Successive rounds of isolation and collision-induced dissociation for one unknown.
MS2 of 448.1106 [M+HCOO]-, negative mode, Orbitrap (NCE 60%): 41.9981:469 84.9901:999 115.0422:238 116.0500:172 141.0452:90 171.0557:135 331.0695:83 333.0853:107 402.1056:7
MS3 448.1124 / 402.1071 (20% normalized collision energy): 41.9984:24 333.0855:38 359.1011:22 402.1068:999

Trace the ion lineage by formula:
C21H17F3N3O5-, minus CH2O2 gives C20H15F3N3O3-
Q: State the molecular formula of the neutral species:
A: C20H16F3N3O3
Q: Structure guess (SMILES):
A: O=C1NCCN(C(=O)c2ccc3cc[nH]c3c2)C1c1ccc(OC(F)(F)F)cc1
